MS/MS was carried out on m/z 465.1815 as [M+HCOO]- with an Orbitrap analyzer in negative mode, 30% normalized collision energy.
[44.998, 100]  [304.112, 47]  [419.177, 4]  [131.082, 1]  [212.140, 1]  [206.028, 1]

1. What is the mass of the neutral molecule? 420.1831
2. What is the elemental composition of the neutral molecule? C20H28N4O4S
3. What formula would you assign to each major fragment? 419.177 C20H27N4O4S-; 304.112 C15H18N3O2S-
4. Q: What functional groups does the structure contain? methoxy; sulfonamide; urea; benzene ring; piperidine
5. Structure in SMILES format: N(C(=O)NCCCOC)C1CCN(C2=NS(=O)(=O)C(c3ccccc3)=C2C)CC1
6. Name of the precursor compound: 1-(3-METHOXYPROPYL)-3-[1-(4-METHYL-1,1-DIOXIDO-5-PHENYL-3-ISOTHIAZOLYL)-4-PIPERIDINYL]UREA
